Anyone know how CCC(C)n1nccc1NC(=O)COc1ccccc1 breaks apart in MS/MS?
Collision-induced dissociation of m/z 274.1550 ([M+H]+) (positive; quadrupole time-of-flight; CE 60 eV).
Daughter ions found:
mz,intensity,formula
69.0460,9,C3H5N2+
77.0396,100,C6H5+
79.0556,11,C6H7+
83.0489,86,
94.0409,3,C4H4N3+
96.0564,42,C4H6N3+
104.0505,7,C7H6N+
106.0407,3,C5H4N3+
107.0498,17,C7H7O+
124.0506,2,C5H6N3O+
132.0455,3,C8H6NO+
